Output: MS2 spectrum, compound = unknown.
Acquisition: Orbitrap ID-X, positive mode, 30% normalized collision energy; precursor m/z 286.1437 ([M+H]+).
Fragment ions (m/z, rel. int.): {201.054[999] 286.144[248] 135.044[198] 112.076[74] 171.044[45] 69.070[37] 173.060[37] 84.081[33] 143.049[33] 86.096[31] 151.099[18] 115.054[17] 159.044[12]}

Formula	C17H19NO3
Smiles	O=C(C=CC=Cc1ccc2c(c1)OCO2)N1CCCCC1
Name	piperine
Main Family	Piperaceae
